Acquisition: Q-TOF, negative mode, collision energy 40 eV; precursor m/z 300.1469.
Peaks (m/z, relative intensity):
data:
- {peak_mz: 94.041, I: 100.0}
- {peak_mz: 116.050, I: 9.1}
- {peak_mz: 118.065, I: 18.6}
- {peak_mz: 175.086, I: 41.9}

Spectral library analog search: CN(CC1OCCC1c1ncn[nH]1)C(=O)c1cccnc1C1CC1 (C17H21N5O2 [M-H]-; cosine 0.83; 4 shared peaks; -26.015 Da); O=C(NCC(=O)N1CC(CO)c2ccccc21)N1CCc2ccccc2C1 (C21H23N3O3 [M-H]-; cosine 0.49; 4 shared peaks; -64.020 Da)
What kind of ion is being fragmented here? [M-H]-
State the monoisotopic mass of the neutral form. 301.1539
Candidate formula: C15H19N5O2
Proposed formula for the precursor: C15H18N5O2-
Which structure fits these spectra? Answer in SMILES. CNC(=O)c1ccc(CN2CCOCC2c2nc[nH]n2)cc1
